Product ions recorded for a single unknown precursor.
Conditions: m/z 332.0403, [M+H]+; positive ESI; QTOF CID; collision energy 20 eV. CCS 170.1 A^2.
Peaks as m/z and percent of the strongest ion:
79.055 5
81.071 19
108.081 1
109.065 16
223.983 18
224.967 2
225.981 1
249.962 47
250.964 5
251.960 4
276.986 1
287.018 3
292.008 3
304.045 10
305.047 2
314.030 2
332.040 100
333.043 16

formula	C15H14BrN3O
groups	amide, pyridine, aryl bromide
smiles	C=C1CC(C)(C(=O)Nc2ccc3cc(Br)cnc3n2)C1
